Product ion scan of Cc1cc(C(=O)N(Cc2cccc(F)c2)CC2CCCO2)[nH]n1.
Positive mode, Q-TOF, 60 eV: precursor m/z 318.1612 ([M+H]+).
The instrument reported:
109.0449;100 [C7H6F+] 83.0294;24
